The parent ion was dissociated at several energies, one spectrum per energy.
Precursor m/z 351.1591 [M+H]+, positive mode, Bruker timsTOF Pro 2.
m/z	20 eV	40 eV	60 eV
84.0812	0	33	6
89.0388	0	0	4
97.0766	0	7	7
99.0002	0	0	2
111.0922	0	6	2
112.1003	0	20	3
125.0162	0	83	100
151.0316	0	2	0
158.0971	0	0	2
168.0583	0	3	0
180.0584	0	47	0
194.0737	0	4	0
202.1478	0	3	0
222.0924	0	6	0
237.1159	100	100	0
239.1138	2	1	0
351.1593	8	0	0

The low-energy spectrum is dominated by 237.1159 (C13H18ClN2+), the high-energy spectrum by 125.0162 (C7H6Cl+).
1. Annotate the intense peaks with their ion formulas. 237.1159 C13H18ClN2+, 180.0584 C10H11ClN+, 125.0162 C7H6Cl+, 112.1003 C6H12N2+, 84.0812 C5H10N+
2. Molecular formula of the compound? C17H23ClN4O2
3. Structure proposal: COCc1noc(C(C)N2CCN(Cc3ccccc3Cl)CC2)n1
4. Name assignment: 1-[(2-chlorophenyl)methyl]-4-{1-[3-(methoxymethyl)-1,2,4-oxadiazol-5-yl]ethyl}piperazine
